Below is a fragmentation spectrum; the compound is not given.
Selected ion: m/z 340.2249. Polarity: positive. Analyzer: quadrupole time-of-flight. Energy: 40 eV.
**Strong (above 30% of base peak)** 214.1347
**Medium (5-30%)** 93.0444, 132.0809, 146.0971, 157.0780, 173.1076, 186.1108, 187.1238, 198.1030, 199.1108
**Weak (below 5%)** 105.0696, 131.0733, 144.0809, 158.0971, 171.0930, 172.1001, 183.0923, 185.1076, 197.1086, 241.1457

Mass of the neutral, [M+H]+ basis: 340.2249 - 1.0073 = 339.2176 Da
Candidates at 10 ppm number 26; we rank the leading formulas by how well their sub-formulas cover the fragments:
C18H25N7 +1.4 ppm, 94%
C22H29NO2 -6.5 ppm, 72%
C11H30N7O3P +8.4 ppm, 65%
Evidence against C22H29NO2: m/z 187.1238 is matched only by C12H15N2+ from C18H25N7.
Record: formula C18H25N7; mass accuracy +1.4 ppm; RDBE 10; chosen by fragment support.
Interpretation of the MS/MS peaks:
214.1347 C13H16N3+, loss of C5H10N4
199.1108 C12H13N3+, loss of C6H13N4
198.1030 C12H12N3+, loss of C6H14N4
187.1238 C12H15N2+, loss of C6H11N5
185.1076 C12H13N2+, loss of C6H13N5
173.1076 C11H13N2+, loss of C7H13N5
93.0444 C5H5N2+, loss of C13H21N5
Fragment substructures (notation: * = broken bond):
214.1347 *CNc1cnn(-c2cc(C)ccc2C)c1C
199.1108 *Nc1cnn(-c2cc(C)ccc2C)c1C
198.1030 *Nc1cnn(-c2cc(C)ccc2C)c1C
187.1238 *c1cnn(-c2cc(C)ccc2C)c1C
Pretty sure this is Cc1ccc(C)c(-n2ncc(NCc3nnnn3C(C)(C)C)c2C)c1 - formula checks out as C18H25N7.
